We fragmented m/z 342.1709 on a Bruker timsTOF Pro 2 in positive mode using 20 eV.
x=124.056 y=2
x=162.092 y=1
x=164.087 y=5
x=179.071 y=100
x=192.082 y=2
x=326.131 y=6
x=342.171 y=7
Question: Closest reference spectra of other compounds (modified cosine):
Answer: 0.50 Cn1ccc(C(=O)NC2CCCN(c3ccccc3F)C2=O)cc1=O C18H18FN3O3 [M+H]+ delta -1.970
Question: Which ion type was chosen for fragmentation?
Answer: [M+H]+
Question: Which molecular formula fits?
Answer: C20H23NO4
Question: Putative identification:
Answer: {2-[(8-methoxy-2,3-dihydro-1,4-benzodioxin-6-yl)methyl]-1,2,3,4-tetrahydroisoquinolin-1-yl}methanol
Question: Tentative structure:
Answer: COc1cc(CN2CCc3ccccc3C2CO)cc2c1OCCO2
